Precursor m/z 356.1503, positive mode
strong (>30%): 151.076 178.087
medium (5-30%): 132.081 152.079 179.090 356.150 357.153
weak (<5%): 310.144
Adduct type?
[M+H]+
Neutral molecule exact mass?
355.1420
What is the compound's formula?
C20H21NO5
Assign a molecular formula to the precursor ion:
C20H22NO5+
Fragmentation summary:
178.087 C10H12NO2+; 151.076 C9H11O2+; 132.081 C9H10N+
Give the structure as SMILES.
COc1cccc(OC)c1CC(=O)N1CCc2ccccc2C1C(=O)O
MS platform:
Bruker timsTOF Pro 2
Energy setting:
20 eV
CCS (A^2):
180.2
